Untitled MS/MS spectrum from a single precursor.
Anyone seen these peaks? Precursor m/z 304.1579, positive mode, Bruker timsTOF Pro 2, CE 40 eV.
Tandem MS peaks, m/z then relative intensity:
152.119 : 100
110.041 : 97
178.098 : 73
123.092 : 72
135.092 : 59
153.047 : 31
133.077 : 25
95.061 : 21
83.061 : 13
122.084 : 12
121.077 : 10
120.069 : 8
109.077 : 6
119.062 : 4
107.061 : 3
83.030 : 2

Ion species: [M+H]+. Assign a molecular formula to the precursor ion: C15H19FN5O+. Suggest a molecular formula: C15H18FN5O. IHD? 9. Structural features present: urea; pyridine; pyrrolidine; imidazole; aryl fluoride. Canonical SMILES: Cn1ccnc1C1CCN(C(=O)NCc2ncccc2F)C1.
